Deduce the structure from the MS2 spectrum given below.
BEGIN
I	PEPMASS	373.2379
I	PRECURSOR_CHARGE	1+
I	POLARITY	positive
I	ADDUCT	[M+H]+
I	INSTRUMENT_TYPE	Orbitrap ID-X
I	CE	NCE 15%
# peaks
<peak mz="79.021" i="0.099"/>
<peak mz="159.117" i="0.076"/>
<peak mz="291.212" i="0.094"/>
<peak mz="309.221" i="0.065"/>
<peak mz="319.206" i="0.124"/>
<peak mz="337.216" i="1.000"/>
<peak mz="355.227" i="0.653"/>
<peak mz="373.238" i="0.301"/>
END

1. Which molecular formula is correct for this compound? C23H32O4
2. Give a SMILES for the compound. CC12CCC(O)CC1=CCC1C2CCC2(C)C(C3=CC(=O)OC3)CCC12O
3. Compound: Xysmalogenin
